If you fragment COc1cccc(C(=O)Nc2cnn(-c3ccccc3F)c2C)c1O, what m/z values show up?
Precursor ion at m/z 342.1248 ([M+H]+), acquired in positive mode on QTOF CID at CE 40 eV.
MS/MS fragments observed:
tall (> 30 %): 151.0395 [C8H7O3+] 175.0673 [C10H8FN2+] 192.0940 [C10H11FN3+]
medium (5–30 %): 81.0451 [C4H5N2+] 82.0527 [C4H6N2+] 136.0160 136.0564 148.0561 172.0875
short (≤ 5 %): 108.0211 122.0406 145.0766
Ion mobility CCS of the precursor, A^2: 181.1
